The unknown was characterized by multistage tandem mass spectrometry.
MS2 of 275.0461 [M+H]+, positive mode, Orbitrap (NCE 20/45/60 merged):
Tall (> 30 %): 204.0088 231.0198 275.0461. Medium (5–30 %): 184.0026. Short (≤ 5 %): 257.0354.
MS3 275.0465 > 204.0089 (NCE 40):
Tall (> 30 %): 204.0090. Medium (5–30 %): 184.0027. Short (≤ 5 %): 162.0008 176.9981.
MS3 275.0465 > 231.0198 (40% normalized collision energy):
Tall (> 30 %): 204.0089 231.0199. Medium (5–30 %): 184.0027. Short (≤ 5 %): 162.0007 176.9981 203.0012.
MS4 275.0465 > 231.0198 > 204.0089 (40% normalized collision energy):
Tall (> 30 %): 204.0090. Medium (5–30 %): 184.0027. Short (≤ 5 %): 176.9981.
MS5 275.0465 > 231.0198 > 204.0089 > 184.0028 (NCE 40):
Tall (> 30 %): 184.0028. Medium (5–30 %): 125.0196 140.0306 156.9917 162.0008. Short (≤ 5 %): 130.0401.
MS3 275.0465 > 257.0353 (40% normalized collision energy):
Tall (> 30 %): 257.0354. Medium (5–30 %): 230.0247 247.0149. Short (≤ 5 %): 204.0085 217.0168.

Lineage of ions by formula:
C11H10F3N2OS+ -(C3H5NO)-> C8H5F3NS+
C11H10F3N2OS+ -(C2H4O)-> C9H6F3N2S+ -(CHN)-> C8H5F3NS+ -(FH)-> C8H4F2NS+
C11H10F3N2OS+ -(H2O)-> C11H8F3N2S+
Formula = C11H9F3N2OS
Smiles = OC1CN(c2nc3cc(C(F)(F)F)ccc3s2)C1
